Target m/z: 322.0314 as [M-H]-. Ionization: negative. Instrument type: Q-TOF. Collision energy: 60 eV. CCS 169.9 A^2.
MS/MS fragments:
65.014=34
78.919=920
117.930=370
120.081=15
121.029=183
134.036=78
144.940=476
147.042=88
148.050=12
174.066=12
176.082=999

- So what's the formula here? C12H14BrN5O
- SMILES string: O=C(Nc1cc(C2CCCC2)[nH]n1)c1[nH]ncc1Br
